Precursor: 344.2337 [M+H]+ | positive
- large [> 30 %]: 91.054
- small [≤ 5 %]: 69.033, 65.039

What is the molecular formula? C20H29N3O2
Identify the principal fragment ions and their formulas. 91.054 C7H7+
Fingerprint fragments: 91.054 = benzyl/tropylium
Propose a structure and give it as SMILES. CC1CC(N(C)C(=O)CNC(=O)C2CC2)CCN1Cc1ccccc1
Which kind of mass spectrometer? Bruker timsTOF Pro 2
Which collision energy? 60 eV
CCS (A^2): 178.5
